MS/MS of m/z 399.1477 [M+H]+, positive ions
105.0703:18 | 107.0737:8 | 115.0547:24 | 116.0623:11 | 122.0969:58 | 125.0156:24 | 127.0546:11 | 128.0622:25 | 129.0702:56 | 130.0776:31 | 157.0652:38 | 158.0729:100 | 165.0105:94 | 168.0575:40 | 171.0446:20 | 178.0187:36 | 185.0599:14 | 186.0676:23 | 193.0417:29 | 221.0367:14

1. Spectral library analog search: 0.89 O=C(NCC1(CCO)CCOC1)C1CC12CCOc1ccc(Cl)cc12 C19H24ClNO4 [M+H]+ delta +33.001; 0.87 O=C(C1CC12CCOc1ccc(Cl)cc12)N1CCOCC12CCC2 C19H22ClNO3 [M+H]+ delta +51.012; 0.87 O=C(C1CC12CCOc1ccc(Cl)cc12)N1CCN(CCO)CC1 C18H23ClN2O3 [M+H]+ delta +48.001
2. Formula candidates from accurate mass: C12H26N6O5S2 (-0.5 ppm), C22H23ClN2O3 (+1.8 ppm), C22H26Cl2F2 (+6.2 ppm); 149 CHNOPSFCl formulas within 10 ppm
3. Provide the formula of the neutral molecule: C22H23ClN2O3
4. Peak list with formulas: 178.0187 C10H7ClO+, 165.0105 C9H6ClO+, 157.0652 C11H9O+, 129.0702 C10H9+, 122.0969 C8H12N+
5. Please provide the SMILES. Cc1cccc(C)c1NC(=O)CNC(=O)C1CC12CCOc1ccc(Cl)cc12
6. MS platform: Bruker timsTOF Pro 2
7. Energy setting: 60 eV
8. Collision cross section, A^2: 202.6
